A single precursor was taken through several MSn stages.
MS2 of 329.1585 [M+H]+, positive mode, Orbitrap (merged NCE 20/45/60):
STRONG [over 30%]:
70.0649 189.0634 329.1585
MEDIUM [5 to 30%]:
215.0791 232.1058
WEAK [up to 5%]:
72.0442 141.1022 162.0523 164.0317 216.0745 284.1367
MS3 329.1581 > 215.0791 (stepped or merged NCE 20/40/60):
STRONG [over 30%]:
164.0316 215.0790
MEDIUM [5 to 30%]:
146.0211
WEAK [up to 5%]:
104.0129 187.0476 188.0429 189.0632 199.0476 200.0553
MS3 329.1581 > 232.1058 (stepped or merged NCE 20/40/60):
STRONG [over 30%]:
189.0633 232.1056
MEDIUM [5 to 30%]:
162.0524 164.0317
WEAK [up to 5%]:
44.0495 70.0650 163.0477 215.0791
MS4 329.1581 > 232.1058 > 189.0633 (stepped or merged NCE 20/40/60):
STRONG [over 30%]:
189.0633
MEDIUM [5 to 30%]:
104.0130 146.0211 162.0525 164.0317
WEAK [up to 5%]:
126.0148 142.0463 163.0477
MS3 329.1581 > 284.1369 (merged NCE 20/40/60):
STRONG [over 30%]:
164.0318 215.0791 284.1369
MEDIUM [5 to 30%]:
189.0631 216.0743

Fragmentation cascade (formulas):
C15H20F3N4O+ -(C5H10N2O)-> C10H10F3N2+
C15H20F3N4O+ -(C5H7NO)-> C10H13F3N3+ -(C2H5N)-> C8H8F3N2+
C15H20F3N4O+ -(CH3NO)-> C14H17F3N3+
FORMULA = C15H19F3N4O
SMILES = O=C1NCCCC1N1CCN(c2ccc(C(F)(F)F)cn2)CC1
